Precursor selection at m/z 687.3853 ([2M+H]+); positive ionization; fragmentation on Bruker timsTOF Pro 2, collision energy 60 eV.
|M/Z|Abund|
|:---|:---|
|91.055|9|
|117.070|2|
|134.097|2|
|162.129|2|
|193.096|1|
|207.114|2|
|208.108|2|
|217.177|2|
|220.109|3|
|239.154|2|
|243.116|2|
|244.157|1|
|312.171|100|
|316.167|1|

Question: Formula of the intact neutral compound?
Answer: C19H25N3O3
Question: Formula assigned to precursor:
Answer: C38H51N6O6+
Question: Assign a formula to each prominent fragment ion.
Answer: 312.171 C18H22N3O2+; 220.109 C11H14N3O2+; 91.055 C7H7+
Question: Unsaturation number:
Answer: 9
Question: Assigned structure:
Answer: COC(=O)c1cnoc1CN1CCC(C)N(Cc2ccccc2)CC1
